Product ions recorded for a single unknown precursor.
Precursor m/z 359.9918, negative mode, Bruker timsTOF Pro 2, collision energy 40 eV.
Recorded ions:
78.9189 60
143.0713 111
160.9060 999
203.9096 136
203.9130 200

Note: [M-H]- assumed; M = 359.9918 + 1.0073 = 360.9991 Da.
The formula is C13H16BrNO4S (+2.0 ppm, RDBE 6).
Explaining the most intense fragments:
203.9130 C5H3BrNOS-, loss of C8H12O3
160.9060 C4H2BrS-, loss of C9H13NO4
143.0713 C7H11O3-, loss of C6H4BrNOS
78.9189 Br-, loss of C13H15NO4S; bromide
Substructure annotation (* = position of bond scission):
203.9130 *NC(=O)c1cc(Br)cs1
160.9060 *c1cc(Br)cs1
143.0713 *C(C(=O)O)C1CCOCC1
Structure: O=C(NCC(C(=O)O)C1CCOCC1)c1cc(Br)cs1 (C13H16BrNO4S).
A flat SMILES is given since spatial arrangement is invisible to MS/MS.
